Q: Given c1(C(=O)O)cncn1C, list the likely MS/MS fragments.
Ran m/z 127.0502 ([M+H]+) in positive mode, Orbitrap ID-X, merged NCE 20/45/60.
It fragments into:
30-100% | 127.0499 [C5H7N2O2+]
5-30% | 83.0600 [C4H7N2+]; 42.0337; 56.0492
0-5% | 95.0237 [C4H3N2O+]; 81.0444 [C4H5N2+]; 54.0336; 113.0342 [C4H5N2O2+]
